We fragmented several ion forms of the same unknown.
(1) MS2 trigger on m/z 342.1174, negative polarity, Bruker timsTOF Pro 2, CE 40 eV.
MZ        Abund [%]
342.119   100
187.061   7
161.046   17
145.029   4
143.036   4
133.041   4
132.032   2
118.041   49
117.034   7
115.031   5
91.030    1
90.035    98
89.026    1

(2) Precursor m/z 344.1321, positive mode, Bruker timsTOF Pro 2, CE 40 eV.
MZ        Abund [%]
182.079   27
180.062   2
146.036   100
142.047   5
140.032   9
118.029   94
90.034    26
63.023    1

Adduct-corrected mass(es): 343.1247 from 342.1174 as [M-H]-; 343.1248 from 344.1321 as [M+H]+.
State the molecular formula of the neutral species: C17H15F2N5O
Assigned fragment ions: from the [M-H]- precursor, 161.046 C7H5N4O-, 145.029 C7H3N3O-, 143.036 C7H3N4-, 118.041 C6H4N3-, 90.035 C6H4N-
Annotated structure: O=C(NC1CCN(c2ccc(F)cc2F)C1)c1ccc2[nH]nnc2c1
Name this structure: N-[1-(2,4-difluorophenyl)pyrrolidin-3-yl]-1H-1,2,3-benzotriazole-5-carboxamide
